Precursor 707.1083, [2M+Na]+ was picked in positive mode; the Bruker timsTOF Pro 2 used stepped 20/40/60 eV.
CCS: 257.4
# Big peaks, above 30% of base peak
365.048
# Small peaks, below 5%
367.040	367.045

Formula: C16H11FN4O2S
